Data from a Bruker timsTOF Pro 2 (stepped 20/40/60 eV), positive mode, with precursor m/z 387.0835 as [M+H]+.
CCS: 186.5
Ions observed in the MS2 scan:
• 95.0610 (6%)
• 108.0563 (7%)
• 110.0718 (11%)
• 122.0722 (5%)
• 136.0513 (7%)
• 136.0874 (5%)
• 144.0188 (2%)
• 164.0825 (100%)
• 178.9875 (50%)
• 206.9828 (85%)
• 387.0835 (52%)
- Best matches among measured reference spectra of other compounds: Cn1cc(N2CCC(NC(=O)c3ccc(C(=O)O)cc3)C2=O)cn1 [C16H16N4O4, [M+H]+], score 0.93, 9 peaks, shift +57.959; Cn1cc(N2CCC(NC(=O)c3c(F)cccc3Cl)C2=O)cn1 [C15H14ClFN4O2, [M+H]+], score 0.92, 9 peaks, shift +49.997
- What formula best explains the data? C16H14ClF3N4O2
- MS2 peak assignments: 206.9828 C8H3ClF3O+, 178.9875 C7H3ClF3+, 136.0874 C7H10N3+
- SMILES: Cn1cc(N2CCC(NC(=O)c3ccc(C(F)(F)F)cc3Cl)C2=O)cn1
